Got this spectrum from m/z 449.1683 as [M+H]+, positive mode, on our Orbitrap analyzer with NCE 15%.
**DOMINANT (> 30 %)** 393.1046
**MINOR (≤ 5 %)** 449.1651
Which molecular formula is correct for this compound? C21H28N4O3S2. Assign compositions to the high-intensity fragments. 393.1046 C17H21N4O3S2+. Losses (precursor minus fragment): C4H8 (butene) to 393.1046. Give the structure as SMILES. CC(C)(C)n1nc2c(c1NC(=O)c1ccc(S(=O)(=O)N3CCCCC3)cc1)CSC2.
